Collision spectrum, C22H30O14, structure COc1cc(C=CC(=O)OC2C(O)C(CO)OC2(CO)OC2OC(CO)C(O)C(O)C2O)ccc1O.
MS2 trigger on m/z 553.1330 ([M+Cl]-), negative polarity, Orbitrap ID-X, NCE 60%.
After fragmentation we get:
pk 59.013 12 <C2H3O2->; pk 71.013 7 <C3H3O2->; pk 89.024 12 <C3H5O3->; pk 101.024 5 <C4H5O3->; pk 113.024 4 <C5H5O3->; pk 119.034 4 <C4H7O4->; pk 132.021 3 <C8H4O2->; pk 134.037 8 <C8H6O2->; pk 160.016 58 <C9H4O3->; pk 175.039 100 <C10H7O3->; pk 193.050 5 <C10H9O4->
